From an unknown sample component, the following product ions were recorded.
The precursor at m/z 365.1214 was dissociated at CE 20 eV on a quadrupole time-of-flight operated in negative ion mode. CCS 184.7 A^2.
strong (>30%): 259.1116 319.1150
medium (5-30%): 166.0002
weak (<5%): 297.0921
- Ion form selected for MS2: [M+HCOO]-
- Which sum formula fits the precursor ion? C14H25N2O5S2-
- Identify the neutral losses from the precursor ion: CH2O2 (formic acid from the adduct) to 319.1150
- Which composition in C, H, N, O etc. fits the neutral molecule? C13H24N2O3S2
- 2D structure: C1CSCCN1S(=O)(=O)CCNC(=O)C1CCCCC1
